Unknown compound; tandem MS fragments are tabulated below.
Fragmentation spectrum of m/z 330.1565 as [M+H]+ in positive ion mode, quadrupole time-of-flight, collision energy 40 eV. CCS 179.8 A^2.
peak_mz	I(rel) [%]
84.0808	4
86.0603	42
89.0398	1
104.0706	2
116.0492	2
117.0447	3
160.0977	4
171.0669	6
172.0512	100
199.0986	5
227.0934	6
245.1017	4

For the [M+H]+ case the neutral comes to 330.1565 - 1.0073 = 329.1492 Da.
Candidates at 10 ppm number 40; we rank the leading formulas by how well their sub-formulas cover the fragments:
C16H19N5O3 +1.3 ppm, 100%
C14H16FN9 -6.2 ppm, 97%
C11H25F2N5S2 -8.3 ppm, 96%
With C16H19N5O3, the peak at m/z 245.1017 becomes C12H13N4O2+; with C14H16FN9 it stays unassigned.
Formula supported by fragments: C16H19N5O3, +1.3 ppm, RDBE 10.
Fragment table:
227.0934 C12H11N4O+, loss of C4H9NO2
199.0986 C11H11N4+, loss of C5H9NO3
172.0512 C9H6N3O+, loss of C7H14N2O2
171.0669 C9H7N4+, loss of C7H13NO3
86.0603 C4H8NO+, loss of C12H12N4O2
Bond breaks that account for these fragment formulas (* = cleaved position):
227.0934 *C1CN(C(=O)c2cnn(-c3ccccc3)n2)C1
172.0512 *C(=O)c1cnn(-c2ccccc2)n1
86.0603 *CC(=O)N(C)C
Formula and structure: C16H19N5O3; CN(C)C(=O)COC1CN(C(=O)c2cnn(-c3ccccc3)n2)C1
